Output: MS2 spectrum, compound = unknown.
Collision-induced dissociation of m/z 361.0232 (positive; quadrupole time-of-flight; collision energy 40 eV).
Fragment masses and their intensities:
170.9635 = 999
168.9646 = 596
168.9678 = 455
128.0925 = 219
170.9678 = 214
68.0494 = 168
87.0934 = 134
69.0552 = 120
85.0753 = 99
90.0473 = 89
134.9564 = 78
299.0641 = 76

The [M+H]+ assignment implies a neutral mass of 361.0232 - 1.0073 = 360.0159 Da.
The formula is C13H17BrN2O3S (+4.4 ppm, RDBE 6).
Here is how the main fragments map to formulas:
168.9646 C7H6Br+, loss of C6H12N2O3S
128.0925 C6H12N2O+, loss of C7H6BrO2S
90.0473 C7H6+, loss of C6H12BrN2O3S
87.0934 C4H11N2+, loss of C9H7BrO3S
85.0753 C4H9N2+, loss of C9H9BrO3S
68.0494 C4H6N+, loss of C9H12BrNO3S
Substructure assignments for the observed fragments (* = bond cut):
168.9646 *Cc1cccc(Br)c1
128.0925 *CC(=O)N1CCC(N)C1
90.0473 *Cc1cccc(*)c1
87.0934 *N1CCC(N)C1
Answer: C13H17BrN2O3S, C1CN(C(=O)CS(=O)(=O)Cc2cccc(Br)c2)CC1N
